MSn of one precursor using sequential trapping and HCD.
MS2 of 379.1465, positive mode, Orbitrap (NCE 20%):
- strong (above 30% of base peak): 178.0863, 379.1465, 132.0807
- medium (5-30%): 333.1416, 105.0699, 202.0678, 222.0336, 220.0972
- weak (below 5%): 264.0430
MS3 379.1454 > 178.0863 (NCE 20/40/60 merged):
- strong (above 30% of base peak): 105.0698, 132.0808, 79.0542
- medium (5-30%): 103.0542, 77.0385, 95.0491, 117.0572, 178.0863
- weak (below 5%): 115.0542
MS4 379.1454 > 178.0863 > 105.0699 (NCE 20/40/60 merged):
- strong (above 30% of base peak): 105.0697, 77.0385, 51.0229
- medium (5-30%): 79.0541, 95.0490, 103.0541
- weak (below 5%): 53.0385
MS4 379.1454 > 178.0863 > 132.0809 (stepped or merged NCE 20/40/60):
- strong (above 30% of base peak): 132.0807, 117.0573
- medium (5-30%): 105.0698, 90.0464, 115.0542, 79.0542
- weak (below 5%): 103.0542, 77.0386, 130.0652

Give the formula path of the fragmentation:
C19H21F2N2O4+ -(C9H9F2NO2)-> C10H12NO2+ -(C2H3NO2)-> C8H9+
C19H21F2N2O4+ -(C9H9F2NO2)-> C10H12NO2+ -(CH2O2)-> C9H10N+
Question: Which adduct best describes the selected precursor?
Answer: [M+H]+
Question: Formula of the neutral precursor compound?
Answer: C19H20F2N2O4
Question: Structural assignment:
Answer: O=C(CC(NCCc1ccccc1)C(=O)O)Nc1ccc(OC(F)F)cc1
